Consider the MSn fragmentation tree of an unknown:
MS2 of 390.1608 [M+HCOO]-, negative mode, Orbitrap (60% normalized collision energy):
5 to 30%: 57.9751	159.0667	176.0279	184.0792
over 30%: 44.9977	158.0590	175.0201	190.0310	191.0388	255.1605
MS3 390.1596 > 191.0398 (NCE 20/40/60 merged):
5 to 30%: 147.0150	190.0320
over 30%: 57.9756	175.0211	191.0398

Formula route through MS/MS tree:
C18H24N5O3S- -(C10H17NO3)-> C8H7N4S-
formula	C17H23N5OS
smiles	CC1CCCCC1NC(=O)CSc1nnc(-c2ccccc2)n1N
